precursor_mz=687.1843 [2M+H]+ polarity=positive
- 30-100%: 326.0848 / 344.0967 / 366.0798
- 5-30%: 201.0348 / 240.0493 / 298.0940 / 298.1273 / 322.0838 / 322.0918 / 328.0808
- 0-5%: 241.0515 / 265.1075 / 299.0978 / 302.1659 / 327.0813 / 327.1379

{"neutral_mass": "343.0890", "formula": "C15H18FNO5S", "fragments": "344.0967 C15H19FNO5S+, 240.0493 C11H11FNO2S+", "smiles": "CS(=O)(=O)Cc1ccc(F)cc1CNC(=O)C1(C(=O)O)CCC1", "instrument": "Bruker timsTOF Pro 2", "collision_energy": "40 eV", "ccs": "241.1"}
